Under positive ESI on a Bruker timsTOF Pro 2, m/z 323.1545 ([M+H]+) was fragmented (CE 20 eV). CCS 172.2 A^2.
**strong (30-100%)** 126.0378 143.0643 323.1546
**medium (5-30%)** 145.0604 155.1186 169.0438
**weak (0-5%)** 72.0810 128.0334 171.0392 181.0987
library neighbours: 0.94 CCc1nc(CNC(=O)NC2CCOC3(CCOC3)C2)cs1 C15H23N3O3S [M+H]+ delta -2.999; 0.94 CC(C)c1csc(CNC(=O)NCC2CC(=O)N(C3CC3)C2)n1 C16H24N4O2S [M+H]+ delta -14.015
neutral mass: 322.1463
formula: C15H22N4O2S
precursor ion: C15H23N4O2S+
groups: lactam; urea; thiazole
smiles: CCc1cnc(CNC(=O)NCC2CC(=O)N(C3CC3)C2)s1
name: 1-[(1-cyclopropyl-5-oxopyrrolidin-3-yl)methyl]-3-[(5-ethyl-1,3-thiazol-2-yl)methyl]urea
